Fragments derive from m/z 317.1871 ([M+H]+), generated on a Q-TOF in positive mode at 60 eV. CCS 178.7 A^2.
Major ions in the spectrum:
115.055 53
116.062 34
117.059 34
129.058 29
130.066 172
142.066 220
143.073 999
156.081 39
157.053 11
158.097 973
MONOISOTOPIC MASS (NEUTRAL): 316.1787
Give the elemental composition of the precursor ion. C18H25N2O3+
Assign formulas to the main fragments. 158.097 C11H12N+; 156.081 C11H10N+; 143.073 C10H9N+; 142.066 C10H8N+; 130.066 C9H8N+; 117.059 C8H7N+; 115.055 C9H7+
Give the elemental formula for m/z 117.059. C8H7N+
m/z 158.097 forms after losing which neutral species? C7H13NO3
Class-specific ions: 130.066 = indolylmethyl (quinolinium)
Which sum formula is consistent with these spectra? C18H24N2O3
IHD? 8
Does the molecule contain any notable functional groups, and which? carboxylic acid; amide; benzene ring; indole
Structure, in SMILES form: CCc1cccc2c(CC(=O)N(CC)CC(C)C(=O)O)c[nH]c12
Library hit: 3-[N-ethyl-2-(7-ethyl-1H-indol-3-yl)acetamido]-2-methylpropanoic acid
